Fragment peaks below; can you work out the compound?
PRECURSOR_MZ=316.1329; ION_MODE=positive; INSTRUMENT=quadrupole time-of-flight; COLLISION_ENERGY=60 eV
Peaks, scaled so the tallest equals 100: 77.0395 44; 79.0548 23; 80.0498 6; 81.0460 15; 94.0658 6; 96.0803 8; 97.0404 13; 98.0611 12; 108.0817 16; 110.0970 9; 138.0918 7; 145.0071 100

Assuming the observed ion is [M+H]+, M is 316.1329 - 1.0073 = 315.1256 Da.
Candidates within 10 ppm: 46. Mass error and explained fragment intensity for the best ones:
C13H21N3O4S +1.1 ppm, 100%
C12H19FN5O2P -1.3 ppm, 100%
C14H22NO5P +6.6 ppm, 95%
C11H18FN7OS -6.8 ppm, 100%
Rather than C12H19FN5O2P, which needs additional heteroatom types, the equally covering C13H21N3O4S is selected (+1.1 ppm, RDBE 5).
Interpretation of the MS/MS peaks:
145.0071 C4H5N2O2S+, loss of C9H17NO2
110.0970 C7H12N+, loss of C6H10N2O4S
108.0817 C7H10N+, loss of C6H12N2O4S
98.0611 C5H8NO+, loss of C8H14N2O3S
81.0460 C4H5N2+, loss of C9H17NO4S
79.0548 C6H7+, loss of C7H15N3O4S
77.0395 C6H5+, loss of C7H17N3O4S
Cleaved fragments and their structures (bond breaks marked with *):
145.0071 *S(=O)(=O)c1cnn(C)c1
81.0460 *c1cnn(C)c1
ID: COC1CCC2OCCN(S(=O)(=O)c3cnn(C)c3)C2C1  FORMULA: C13H21N3O4S
